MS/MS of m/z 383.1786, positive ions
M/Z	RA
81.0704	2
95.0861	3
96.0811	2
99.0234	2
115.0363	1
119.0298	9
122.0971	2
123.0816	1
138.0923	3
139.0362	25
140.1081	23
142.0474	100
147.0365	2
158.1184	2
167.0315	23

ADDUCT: [M+H]+
FORMULA: C19H24F2N2O4
PRECURSOR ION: C19H25F2N2O4+
SMILES: CC(=O)NC(CC(=O)N1CCCCC1CCC(=O)O)c1c(F)cccc1F
INSTRUMENT: Bruker timsTOF Pro 2
COLLISION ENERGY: 60 eV
CCS: 185.2
